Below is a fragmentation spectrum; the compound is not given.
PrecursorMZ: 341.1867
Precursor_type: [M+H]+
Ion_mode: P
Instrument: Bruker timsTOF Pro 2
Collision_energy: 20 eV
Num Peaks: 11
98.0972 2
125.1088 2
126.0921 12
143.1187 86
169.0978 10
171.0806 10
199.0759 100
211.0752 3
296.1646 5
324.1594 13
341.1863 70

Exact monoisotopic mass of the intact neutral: 340.1787
Elemental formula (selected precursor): C20H25N2O3+
For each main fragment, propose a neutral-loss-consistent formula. 324.1594 C20H22NO3+; 296.1646 C19H22NO2+; 199.0759 C13H11O2+; 171.0806 C12H11O+; 169.0978 C8H13N2O2+; 143.1187 C7H15N2O+; 126.0921 C7H12NO+
Formula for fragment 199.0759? C13H11O2+
Top-ranked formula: C20H24N2O3
What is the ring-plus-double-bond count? 10
Which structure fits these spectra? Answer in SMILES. CC1CCC(C(N)=O)CN1C(=O)Cc1coc2cc3c(cc12)CCC3
